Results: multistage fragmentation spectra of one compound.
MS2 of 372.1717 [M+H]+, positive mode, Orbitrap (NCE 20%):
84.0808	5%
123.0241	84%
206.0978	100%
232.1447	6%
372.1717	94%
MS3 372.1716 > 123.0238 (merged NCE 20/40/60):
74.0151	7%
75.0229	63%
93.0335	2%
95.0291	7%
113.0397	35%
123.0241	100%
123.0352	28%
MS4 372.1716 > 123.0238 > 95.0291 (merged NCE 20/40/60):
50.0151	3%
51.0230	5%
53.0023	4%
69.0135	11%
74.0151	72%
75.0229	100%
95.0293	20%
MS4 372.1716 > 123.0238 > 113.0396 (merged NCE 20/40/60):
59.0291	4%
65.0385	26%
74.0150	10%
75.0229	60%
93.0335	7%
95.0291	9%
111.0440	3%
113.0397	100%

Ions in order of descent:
C20H23FN3O3+ -(C13H19N3O2)-> C7H4FO+ -(CO)-> C6H4F+
Give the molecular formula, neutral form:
C20H22FN3O3
Proposed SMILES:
O=C(NC1CCN(C(=O)c2ccccc2F)CC1)c1onc2c1CCCC2
